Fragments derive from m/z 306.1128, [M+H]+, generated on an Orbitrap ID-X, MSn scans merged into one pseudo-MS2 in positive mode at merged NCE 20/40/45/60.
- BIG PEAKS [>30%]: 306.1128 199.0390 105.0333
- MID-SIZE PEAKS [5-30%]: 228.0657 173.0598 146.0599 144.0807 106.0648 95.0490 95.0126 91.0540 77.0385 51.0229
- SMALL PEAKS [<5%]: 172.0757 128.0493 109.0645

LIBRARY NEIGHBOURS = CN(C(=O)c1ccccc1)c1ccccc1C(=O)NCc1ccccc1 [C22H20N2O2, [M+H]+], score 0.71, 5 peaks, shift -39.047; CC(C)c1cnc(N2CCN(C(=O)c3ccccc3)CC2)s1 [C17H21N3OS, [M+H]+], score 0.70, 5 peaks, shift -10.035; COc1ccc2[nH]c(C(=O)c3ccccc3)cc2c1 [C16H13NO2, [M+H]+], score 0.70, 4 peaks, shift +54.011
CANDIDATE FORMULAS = C19H15NO3 (+1.1 ppm), C6H18Cl2FN9 (+2.9 ppm), C7H18F2N5O4P (-3.0 ppm), C9H21F2N3O2S2 (+3.9 ppm); 22 CHNOPSFCl formulas within 5 ppm
FORMULA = C19H15NO3
FRAGMENTS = 228.0657 C13H10NO3+, 199.0390 C12H7O3+, 144.0807 C10H10N+, 105.0333 C7H5O+, 95.0126 C5H3O2+, 91.0540 C7H7+, 77.0385 C6H5+, 51.0229 C4H3+
SMILES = Cc1cccc(NC(=O)c2ccc(C(=O)c3ccccc3)o2)c1
